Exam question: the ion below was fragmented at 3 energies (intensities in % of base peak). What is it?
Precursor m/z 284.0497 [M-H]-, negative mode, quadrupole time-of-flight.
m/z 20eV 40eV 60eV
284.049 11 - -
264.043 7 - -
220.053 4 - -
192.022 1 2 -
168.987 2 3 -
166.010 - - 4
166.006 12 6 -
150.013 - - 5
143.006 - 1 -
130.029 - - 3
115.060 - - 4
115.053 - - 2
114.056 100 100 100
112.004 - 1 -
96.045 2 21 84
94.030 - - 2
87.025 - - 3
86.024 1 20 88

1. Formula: C13H13ClFNO3
2. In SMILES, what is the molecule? O=C(Cc1c(F)cccc1Cl)NC1(C(=O)O)CCC1
